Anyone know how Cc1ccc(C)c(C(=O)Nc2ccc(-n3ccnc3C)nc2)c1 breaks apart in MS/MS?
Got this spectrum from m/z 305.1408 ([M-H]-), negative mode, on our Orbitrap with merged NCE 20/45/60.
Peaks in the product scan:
Mz 41.9981 Int 7 CNO-;
Mz 81.0453 Int 4 C4H5N2-;
Mz 158.0591 Int 8 C8H6N4-;
Mz 173.0826 Int 25 C9H9N4-;
Mz 184.0384 Int 3 C9H4N4O-;
Mz 199.0618 Int 23 C10H7N4O-;
Mz 260.1185 Int 3;
Mz 305.1406 Int 100 C18H17N4O-
